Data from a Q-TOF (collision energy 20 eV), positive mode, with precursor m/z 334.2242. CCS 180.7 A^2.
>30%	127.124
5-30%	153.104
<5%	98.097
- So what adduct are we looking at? [M+H]+
- Which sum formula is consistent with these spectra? C17H27N5O2
- Which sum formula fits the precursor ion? C17H28N5O2+
- What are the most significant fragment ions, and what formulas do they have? 153.104 C8H13N2O+; 127.124 C7H15N2+
- SMILES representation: CC(C)C(NC(=O)N1CCN(C2CC2)CC1)c1nc(C2CC2)no1
